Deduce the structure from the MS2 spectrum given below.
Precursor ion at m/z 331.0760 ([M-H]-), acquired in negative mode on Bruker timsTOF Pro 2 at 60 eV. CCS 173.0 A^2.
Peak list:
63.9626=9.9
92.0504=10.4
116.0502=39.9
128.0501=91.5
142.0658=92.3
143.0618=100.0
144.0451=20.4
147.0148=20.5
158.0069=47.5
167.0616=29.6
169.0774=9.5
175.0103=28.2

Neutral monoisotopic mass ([M-H]-): 331.0760 + 1.0073 = 332.0833 Da
Of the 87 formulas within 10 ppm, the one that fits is C16H16N2O4S (+0.6 ppm, RDBE 10).
Top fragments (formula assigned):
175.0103 C9H5NOS-, loss of C7H10NO3
147.0148 C8H5NS-, loss of C8H10NO4
128.0501 C9H6N-, loss of C7H9NO4S
92.0504 C6H6N-, loss of C10H9NO4S
63.9626 O2S-, loss of C16H15N2O2
Fragments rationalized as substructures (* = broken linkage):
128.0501 *c1cnc2ccccc2c1
92.0504 *C1CC2CCC1N2*
Result: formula C16H16N2O4S, SMILES O=C(O)C1CC2CCC1N2S(=O)(=O)c1cnc2ccccc2c1
